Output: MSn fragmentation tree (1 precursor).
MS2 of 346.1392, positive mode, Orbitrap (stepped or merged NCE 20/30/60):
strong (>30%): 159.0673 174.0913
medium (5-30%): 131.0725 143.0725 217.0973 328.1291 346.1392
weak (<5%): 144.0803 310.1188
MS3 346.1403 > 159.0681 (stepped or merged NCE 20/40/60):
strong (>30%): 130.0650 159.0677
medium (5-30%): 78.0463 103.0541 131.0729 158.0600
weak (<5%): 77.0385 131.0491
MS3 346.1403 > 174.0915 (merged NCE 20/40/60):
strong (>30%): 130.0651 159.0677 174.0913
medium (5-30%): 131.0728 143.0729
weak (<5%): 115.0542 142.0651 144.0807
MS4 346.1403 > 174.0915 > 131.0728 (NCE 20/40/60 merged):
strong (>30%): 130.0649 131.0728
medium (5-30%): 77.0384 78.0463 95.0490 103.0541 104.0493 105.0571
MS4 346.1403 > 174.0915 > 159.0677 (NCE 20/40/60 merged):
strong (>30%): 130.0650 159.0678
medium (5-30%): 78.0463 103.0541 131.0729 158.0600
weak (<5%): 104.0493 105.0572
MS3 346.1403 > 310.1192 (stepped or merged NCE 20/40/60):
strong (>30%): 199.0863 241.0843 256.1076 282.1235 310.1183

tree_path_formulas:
C17H20N3O5+ -(C7H11N2O4)-> C10H9NO+
C17H20N3O5+ -(C6H8N2O4)-> C11H12NO+ -(C2H3O)-> C9H9N+
C17H20N3O5+ -(C6H8N2O4)-> C11H12NO+ -(CH3)-> C10H9NO+
C17H20N3O5+ -(H4O2)-> C17H16N3O3+
Precursor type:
[M+H]+
Determine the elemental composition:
C17H19N3O5
What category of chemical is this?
Organoheterocyclic compounds / Azolidines
What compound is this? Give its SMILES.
COc1ccc2[nH]cc(CCN3C(=O)NC(CCC(=O)O)C3=O)c2c1
What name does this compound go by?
(S)-3-(1-(2-(5-methoxy-1H-indol-3-yl)ethyl)-2,5-dioxoimidazolidin-4-yl)propanoic acid
